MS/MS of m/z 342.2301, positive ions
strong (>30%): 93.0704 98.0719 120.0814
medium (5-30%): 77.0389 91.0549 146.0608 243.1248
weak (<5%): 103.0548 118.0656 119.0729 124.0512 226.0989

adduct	[M+H]+
formula	C19H27N5O
diagnostic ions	91.0549 = benzyl/tropylium; 77.0389 = phenyl
rdbe	9
smiles	CC1CCCN(Cc2ccc(CNC(=O)Nc3cnn(C)c3)cc2)C1
instrument	Bruker timsTOF Pro 2
collision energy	40 eV
ccs	192.1
